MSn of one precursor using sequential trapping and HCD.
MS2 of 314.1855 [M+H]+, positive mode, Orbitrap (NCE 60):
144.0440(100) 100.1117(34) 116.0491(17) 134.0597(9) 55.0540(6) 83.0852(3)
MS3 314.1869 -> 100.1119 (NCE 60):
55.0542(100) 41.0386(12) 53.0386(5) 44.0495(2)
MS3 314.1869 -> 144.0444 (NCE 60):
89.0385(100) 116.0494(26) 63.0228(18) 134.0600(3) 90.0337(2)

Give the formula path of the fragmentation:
C18H24N3O2+ -(C12H10N2O2)-> C6H14N+
C18H24N3O2+ -(C9H18N2O)-> C9H6NO+
Q: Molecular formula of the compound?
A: C18H23N3O2
Q: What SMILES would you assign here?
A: CC(NC(=O)c1cc2ccccn2c1)C(=O)N1CCCCC1C
